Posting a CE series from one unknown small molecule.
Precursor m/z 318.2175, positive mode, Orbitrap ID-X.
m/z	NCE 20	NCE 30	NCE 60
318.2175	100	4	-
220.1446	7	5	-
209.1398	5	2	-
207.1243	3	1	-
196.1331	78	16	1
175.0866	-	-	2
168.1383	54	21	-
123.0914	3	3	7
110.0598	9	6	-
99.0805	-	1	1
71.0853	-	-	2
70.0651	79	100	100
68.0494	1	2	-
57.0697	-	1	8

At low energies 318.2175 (C18H28N3O2+) dominates the spectrum; 70.0651 (C4H8N+) does so at high energies.
Adduct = [M+H]+
Fragments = 196.1331 C11H18NO2+; 168.1383 C10H18NO+; 70.0651 C4H8N+
Formula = C18H27N3O2
Smiles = CCc1cccnc1NC(=O)C1CCCN1C(=O)CC(C)(C)C
